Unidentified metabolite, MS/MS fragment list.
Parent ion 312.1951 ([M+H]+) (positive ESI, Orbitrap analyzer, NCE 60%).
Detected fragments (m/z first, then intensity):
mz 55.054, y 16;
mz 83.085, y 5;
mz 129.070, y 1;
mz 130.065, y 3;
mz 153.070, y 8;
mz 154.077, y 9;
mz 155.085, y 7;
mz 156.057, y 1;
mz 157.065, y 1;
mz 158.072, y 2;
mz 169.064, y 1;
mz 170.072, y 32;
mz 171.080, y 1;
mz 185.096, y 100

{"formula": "C20H25NO2", "smiles": "COc1ccc2cc(C(C)C(=O)NC3CCCCC3)ccc2c1", "name": "N-cyclohexyl-2-(6-methoxy-2-naphthyl)propanamide"}
